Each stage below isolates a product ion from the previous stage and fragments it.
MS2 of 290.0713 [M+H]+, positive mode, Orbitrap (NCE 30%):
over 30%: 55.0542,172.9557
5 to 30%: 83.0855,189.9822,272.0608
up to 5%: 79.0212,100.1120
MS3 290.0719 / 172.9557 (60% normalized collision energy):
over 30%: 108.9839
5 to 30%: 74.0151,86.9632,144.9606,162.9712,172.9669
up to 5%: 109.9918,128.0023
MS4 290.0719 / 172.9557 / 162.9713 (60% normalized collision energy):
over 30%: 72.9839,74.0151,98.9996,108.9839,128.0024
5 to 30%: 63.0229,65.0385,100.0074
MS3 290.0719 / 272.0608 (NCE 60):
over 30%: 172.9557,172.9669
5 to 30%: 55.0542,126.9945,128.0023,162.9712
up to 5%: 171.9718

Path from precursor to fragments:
C13H18Cl2NO2+, minus C6H15NO gives C7H3Cl2O+
C13H18Cl2NO2+, minus H2O gives C13H16Cl2NO+
Determine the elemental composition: C13H17Cl2NO2
Deduced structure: CC(C)CC(CO)NC(=O)c1cc(Cl)cc(Cl)c1
